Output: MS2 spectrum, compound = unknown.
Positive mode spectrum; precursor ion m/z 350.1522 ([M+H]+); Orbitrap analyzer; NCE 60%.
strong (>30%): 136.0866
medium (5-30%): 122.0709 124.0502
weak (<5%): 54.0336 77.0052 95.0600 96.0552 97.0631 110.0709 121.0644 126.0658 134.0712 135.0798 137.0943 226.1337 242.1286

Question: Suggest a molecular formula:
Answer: C17H23N3O3S
Question: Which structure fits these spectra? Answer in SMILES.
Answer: Cc1ccc(C(C)C)c(OCc2nnc3n2CCS(=O)(=O)CC3)c1
